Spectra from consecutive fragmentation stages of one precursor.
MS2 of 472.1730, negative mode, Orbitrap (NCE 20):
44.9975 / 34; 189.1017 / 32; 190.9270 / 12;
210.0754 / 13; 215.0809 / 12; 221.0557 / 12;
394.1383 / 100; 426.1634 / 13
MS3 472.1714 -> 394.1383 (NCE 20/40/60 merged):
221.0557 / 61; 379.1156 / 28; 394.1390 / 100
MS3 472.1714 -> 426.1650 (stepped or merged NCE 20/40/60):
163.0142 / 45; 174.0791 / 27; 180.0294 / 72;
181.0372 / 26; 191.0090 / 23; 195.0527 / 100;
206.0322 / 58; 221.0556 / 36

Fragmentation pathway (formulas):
C23H26N3O8- -(CH2O2)-> C22H24N3O6-
Identify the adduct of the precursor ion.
[M+HCOO]-
Candidate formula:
C22H25N3O6
Q: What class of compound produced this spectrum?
Benzenoids > Benzene and substituted derivatives > Benzoic acids and derivatives
Proposed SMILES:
COC(=O)c1cc(OC)c(OC)cc1NC(=O)NCCc1c[nH]c2ccc(OC)cc12
